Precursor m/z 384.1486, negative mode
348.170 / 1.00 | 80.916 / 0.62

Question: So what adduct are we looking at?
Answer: [M+Cl]-
Question: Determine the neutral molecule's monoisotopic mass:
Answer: 349.1790
Question: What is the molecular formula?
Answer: C21H23N3O2
Question: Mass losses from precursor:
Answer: ClH (hydrogen chloride) to 348.170
Question: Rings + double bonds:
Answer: 12
Question: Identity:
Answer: Panobinostat
Question: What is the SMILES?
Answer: c1ccc2c(CCNCc3ccc(C=CC(=O)NO)cc3)c(C)[nH]c2c1
Question: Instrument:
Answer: Orbitrap ID-X
Question: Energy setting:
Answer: merged NCE 15/20/60
